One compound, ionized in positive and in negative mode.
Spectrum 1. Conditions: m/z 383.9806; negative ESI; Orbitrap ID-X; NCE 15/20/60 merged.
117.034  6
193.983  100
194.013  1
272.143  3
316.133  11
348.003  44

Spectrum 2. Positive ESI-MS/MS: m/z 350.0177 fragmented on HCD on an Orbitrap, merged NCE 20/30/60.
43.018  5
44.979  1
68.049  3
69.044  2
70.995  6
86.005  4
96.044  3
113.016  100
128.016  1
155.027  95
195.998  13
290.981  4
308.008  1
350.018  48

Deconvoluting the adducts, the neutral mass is 349.0112 from 383.9806 as [M+Cl]-, 349.0104 from 350.0177 as [M+H]+.
Question: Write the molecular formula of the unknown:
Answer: C15H12ClN3OS2
Question: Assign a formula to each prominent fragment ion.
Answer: from the [M+Cl]- precursor, 348.003 C15H11ClN3OS2-
Question: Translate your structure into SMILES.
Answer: CC(=O)Nc1nc(CSc2ccnc3cc(Cl)ccc23)cs1
Question: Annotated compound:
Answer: N-(4-{[(7-chloroquinolin-4-yl)sulfanyl]methyl}-1,3-thiazol-2-yl)acetamide
